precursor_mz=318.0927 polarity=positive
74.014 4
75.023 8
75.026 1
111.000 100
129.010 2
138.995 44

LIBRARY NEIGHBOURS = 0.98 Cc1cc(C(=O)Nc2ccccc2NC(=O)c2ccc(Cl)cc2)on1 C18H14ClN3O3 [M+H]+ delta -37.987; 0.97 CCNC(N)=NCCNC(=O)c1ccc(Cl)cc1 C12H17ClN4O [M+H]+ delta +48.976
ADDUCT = [M+H]+
FORMULA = C14H20ClNO3S
FRAGMENTS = 138.995 C7H4ClO+; 111.000 C6H4Cl+; 75.023 C6H3+; 74.014 C6H2+
SMILES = CCC(CC)(CNC(=O)c1cccc(Cl)c1)S(C)(=O)=O
INSTRUMENT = Bruker timsTOF Pro 2
COLLISION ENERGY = 60 eV
CCS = 170.3
